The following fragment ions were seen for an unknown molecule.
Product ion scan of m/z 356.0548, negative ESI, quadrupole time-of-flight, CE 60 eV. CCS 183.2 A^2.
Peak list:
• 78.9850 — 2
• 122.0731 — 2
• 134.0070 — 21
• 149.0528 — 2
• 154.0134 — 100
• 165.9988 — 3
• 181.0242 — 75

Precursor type [M-H]-; M(neutral) = 356.0548 + 1.0073 = 357.0621 Da.
126 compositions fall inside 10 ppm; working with C14H16FN3O3S2 (+1.0 ppm; RDBE 8).
Working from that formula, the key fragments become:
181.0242 C8H6FN2S-, loss of C6H9NO3S
154.0134 C7H5FNS-, loss of C7H10N2O3S
134.0070 C7H4NS-, loss of C7H11FN2O3S
Assign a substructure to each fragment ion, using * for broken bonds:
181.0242 *Nc1nc2cc(F)c(C)cc2s1
154.0134 *c1nc2cc(F)c(*)cc2s1
We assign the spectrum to 3-(5-fluoro-6-methyl-1,3-benzothiazol-2-yl)-1-(3-methyl-1,1-dioxo-1lambda6-thiolan-3-yl)urea, formula C14H16FN3O3S2, SMILES Cc1cc2sc(NC(=O)NC3(C)CCS(=O)(=O)C3)nc2cc1F.
